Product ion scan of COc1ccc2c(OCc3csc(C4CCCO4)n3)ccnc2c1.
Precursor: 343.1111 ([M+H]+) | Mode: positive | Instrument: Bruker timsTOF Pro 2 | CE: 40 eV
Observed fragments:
strong (>30%): 168.049 [C8H10NOS+] 71.050 [C4H7O+]
medium (5-30%): 188.071 [C11H10NO2+] 343.112 [C18H19N2O3S+] 158.061 [C10H8NO+] 273.070 [C14H13N2O2S+] 325.102 [C18H17N2O2S+] 230.028
weak (<5%): 138.038 [C7H8NS+] 150.038 [C8H8NS+] 198.056 231.035 246.058 98.006 [C4H4NS+] 313.100 [C17H17N2O2S+] 212.070
Ion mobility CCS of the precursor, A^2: 179.6
